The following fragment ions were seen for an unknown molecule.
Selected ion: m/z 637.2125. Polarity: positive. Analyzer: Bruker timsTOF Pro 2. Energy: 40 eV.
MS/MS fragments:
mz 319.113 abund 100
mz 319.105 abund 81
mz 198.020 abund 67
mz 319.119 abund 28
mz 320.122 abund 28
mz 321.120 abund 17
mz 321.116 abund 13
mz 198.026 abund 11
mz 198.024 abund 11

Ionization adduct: [2M+H]+
Monoisotopic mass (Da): 318.1038
Determine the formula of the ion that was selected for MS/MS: C32H37N4O6S2+
Assign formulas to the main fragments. 198.024 C8H8NO3S+
Formula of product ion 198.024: C8H8NO3S+
Provide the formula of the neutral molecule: C16H18N2O3S
Total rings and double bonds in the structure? 9
Substructures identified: amide, aniline nitrogen, sulfonamide, benzene ring
SMILES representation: c1cc(NS(C)(=O)=O)ccc1C(=O)NCCc1ccccc1
